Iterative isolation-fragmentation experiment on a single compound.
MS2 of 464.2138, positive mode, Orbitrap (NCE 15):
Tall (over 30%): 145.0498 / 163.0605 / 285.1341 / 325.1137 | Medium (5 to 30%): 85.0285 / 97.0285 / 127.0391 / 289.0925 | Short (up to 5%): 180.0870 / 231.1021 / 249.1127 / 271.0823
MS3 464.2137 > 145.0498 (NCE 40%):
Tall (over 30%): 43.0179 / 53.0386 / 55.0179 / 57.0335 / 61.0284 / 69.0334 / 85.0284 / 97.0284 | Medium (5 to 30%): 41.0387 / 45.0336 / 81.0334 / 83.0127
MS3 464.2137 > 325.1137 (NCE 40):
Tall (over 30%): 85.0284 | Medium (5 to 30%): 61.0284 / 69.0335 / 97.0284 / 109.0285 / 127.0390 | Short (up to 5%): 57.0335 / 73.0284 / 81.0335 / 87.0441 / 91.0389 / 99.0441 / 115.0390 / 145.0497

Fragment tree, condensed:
C20H34NO11+ -(C14H25NO7)-> C6H9O4+
C20H34NO11+ -(C8H13NO)-> C12H21O10+
- What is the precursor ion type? [M+NH4]+
- Suggest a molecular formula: C20H30O11
- Name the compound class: Organooxygen compounds / Carbohydrates and carbohydrate conjugates
- Assigned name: Phenethyl sophoroside
- 2D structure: C1(CO)OC(OCCc2ccccc2)C(OC2OC(CO)C(O)C(O)C2O)C(O)C1O
